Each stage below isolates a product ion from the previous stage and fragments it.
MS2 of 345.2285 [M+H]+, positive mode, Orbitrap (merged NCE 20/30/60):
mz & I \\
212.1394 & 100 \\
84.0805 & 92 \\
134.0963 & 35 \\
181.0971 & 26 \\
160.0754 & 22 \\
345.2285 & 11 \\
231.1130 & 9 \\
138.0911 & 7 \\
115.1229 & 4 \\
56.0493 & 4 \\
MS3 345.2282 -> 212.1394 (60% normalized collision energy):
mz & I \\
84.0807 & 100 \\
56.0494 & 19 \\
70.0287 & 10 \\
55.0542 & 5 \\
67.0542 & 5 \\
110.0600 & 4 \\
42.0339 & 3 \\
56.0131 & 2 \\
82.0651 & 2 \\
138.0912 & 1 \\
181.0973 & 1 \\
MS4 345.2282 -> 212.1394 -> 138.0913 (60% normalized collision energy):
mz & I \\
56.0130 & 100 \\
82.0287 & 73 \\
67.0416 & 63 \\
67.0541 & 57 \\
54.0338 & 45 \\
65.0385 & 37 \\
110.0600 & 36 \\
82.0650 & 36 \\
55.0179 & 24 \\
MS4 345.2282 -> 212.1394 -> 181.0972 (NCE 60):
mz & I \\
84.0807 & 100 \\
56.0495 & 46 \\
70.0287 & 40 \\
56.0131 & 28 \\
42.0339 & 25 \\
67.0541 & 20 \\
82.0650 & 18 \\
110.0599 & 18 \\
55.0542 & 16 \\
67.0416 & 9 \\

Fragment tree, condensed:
C19H29N4O2+ -(C9H11N)-> C10H18N3O2+ -(C2H6N2O)-> C8H12NO+
C19H29N4O2+ -(C9H11N)-> C10H18N3O2+ -(CH5N)-> C9H13N2O2+
1. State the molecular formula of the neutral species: C19H28N4O2
2. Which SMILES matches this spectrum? CNC1CCCN(C(=O)CCNC(=O)N2CCc3ccccc3C2)C1
